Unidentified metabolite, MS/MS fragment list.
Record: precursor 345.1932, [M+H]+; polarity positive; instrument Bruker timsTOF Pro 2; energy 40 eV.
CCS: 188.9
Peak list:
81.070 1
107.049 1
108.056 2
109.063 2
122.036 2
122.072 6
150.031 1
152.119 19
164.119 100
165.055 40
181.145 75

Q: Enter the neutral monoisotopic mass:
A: 344.1848
Q: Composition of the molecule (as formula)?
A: C18H24N4O3
Q: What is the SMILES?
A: COc1cc(C)cc(C(=O)NCCc2nnc3n2CCCCC3)c1O
